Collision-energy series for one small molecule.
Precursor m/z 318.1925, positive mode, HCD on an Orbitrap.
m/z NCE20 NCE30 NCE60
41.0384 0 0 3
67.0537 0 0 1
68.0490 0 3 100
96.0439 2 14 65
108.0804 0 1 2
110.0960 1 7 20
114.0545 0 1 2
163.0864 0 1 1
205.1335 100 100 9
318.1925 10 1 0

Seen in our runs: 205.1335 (C12H17N2O+) tops the low-energy scan, 68.0490 (C4H6N+) tops the high-energy scan.
What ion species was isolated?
[M+H]+
Peak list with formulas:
205.1335 C12H17N2O+; 110.0960 C7H12N+; 96.0439 C5H6NO+; 68.0490 C4H6N+
MolecularFormula:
C16H23N5O2
Propose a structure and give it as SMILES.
COCc1cn(C2CC3CCC(C2)N3Cc2coc(C)n2)nn1
